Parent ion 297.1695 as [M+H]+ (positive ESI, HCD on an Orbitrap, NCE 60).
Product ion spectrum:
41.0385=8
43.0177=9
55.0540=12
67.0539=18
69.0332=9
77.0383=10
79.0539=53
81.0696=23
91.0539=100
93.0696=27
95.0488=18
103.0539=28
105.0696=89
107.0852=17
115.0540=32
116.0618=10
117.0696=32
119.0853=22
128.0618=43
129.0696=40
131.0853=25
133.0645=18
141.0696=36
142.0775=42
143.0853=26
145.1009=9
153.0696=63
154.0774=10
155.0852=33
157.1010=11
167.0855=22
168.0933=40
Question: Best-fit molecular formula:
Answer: C16H24O5
Question: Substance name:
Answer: METHYL 2-[4-ETHENYL-2,6-DIHYDROXY-3-(3-HYDROXYPROP-1-EN-2-YL)-4-METHYLCYCLOHEXYL]PROP-2-ENOATE
Question: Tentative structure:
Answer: C=CC1(C)CC(O)C(C(=C)C(=O)OC)C(O)C1C(=C)CO
Question: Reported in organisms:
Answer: Centaurea aspera
